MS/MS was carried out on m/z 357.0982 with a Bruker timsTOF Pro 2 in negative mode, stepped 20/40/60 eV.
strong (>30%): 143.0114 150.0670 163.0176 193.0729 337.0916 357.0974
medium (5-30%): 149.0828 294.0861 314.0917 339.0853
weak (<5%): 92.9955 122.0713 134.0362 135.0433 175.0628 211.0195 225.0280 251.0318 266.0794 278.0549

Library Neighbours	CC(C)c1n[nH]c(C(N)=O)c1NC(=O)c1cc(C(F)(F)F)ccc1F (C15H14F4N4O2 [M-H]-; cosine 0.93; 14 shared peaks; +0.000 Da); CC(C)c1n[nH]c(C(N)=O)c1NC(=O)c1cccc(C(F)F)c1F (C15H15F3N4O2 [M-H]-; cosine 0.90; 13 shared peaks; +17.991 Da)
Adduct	[M-H]-
Neutral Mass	358.1053
Formula	C15H14F4N4O2
Smiles	CC(C)c1n[nH]c(C(N)=O)c1NC(=O)c1cccc(C(F)(F)F)c1F
